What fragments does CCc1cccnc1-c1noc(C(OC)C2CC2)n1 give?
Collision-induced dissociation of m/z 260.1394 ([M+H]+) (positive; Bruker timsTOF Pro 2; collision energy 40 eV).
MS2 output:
HIGH: 85.0660 [C5H9O+],131.0614. MID: 106.0658 [C7H8N+],148.0877 [C8H10N3+],104.0503 [C7H6N+],168.0687,170.0717 [C10H8N3+],133.0773.
Ion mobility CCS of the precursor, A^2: 162.8
